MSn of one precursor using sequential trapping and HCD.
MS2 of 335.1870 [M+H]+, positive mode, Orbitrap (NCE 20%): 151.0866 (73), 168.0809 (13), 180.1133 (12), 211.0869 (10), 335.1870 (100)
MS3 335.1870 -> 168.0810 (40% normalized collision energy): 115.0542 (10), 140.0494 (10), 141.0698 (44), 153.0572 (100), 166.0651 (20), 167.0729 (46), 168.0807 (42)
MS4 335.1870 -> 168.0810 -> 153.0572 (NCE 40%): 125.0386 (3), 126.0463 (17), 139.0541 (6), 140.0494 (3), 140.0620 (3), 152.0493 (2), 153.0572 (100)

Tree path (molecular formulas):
C20H23N4O+ -(C8H13N3O)-> C12H10N+ -(CH3)-> C11H7N+
Give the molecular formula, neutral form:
C20H22N4O
What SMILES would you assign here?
C(=O)(c1c(C)nn(CC)c1C)N1CC=C(c2ccc(C#N)cc2)CC1
